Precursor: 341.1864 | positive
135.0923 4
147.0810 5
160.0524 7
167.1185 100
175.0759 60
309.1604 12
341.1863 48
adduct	[M+H]+
candidate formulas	C20H24N2O3 (+1.3 ppm), C13H21FN8O2 (+5.8 ppm), C20H24F4 (-6.7 ppm); 42 CHNOPSFCl formulas within 10 ppm
formula	C20H24N2O3
fragments	309.1604 C19H21N2O2+, 175.0759 C11H11O2+, 167.1185 C9H15N2O+, 160.0524 C10H8O2+, 147.0810 C10H11O+
smiles	COCCN(Cc1ccccn1)C(=O)C1CC1c1ccc(OC)cc1
name	N-(2-methoxyethyl)-2-(4-methoxyphenyl)-N-[(pyridin-2-yl)methyl]cyclopropane-1-carboxamide
instrument	Bruker timsTOF Pro 2
collision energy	20 eV
ccs	185.2
